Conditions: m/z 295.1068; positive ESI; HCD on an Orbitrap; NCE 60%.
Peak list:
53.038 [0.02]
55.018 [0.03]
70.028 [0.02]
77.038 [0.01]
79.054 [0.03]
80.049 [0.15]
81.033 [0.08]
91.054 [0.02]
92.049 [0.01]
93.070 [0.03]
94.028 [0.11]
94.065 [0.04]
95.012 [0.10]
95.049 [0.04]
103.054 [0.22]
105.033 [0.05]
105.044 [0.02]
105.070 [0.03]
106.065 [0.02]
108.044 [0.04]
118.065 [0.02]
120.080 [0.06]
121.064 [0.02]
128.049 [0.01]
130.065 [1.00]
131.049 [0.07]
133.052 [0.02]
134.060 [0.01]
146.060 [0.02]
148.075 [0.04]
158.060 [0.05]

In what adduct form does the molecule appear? [M+H-H2O]+
neutral_monoisotopic_mass: 312.1110
Which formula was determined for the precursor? C17H15N2O3+
Which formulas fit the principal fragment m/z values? 130.065 C9H8N+, 103.054 C8H7+, 95.012 C5H3O2+, 94.028 C5H4NO+, 80.049 C5H6N+
Note: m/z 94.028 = C5H4NO+
Loss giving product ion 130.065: C8H7NO3
Formula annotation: C17H16N2O4
How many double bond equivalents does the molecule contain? 11
Q: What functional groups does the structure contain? alcohol, urea, benzene ring, furan
Proposed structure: C(O)(CNC(=O)Nc1ccccc1)c1ccc(-c2ccco2)o1
